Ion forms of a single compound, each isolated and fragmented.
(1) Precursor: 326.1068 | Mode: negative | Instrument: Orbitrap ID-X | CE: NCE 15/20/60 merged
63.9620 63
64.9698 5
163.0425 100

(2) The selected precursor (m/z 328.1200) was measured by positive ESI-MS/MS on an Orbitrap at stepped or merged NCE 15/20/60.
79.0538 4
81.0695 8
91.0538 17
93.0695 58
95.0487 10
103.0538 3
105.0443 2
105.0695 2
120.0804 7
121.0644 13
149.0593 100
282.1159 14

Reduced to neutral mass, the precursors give 327.1141 from 326.1068 as [M-H]-; 327.1127 from 328.1200 as [M+H]+.
Empirical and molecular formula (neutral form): C15H21NO5S. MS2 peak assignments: from the [M-H]- precursor, 64.9698 HO2S-, 63.9620 O2S-. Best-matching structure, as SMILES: Cc1cccc(C(NS(=O)(=O)CC2CCCCO2)C(=O)O)c1.
